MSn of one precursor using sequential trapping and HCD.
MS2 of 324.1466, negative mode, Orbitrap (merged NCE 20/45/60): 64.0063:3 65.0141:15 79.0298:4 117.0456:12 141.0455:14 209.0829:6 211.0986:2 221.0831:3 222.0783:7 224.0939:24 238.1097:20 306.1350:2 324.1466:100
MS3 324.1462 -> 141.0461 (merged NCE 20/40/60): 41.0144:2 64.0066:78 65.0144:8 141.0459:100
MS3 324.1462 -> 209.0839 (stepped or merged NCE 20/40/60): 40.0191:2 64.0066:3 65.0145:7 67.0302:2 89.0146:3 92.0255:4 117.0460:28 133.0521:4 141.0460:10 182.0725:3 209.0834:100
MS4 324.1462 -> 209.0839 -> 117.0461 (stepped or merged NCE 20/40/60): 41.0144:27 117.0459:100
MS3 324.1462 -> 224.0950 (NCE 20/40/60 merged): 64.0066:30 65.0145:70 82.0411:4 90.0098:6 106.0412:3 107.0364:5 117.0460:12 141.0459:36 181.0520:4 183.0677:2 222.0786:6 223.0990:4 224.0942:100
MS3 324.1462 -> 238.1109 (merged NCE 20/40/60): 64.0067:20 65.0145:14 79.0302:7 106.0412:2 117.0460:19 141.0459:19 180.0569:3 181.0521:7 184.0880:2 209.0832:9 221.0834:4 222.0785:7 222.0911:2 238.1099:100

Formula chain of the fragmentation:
C17H18N5O2- -(C5H9NO2)-> C12H9N4-
C17H18N5O2- -(C5H8O2)-> C12H10N5-
C17H18N5O2- -(C4H6O2)-> C13H12N5-
{"adduct": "[M-H]-", "formula": "C17H19N5O2", "smiles": "Cc1nc(NCC2(O)CCOC2)c2cnn(-c3ccccc3)c2n1"}
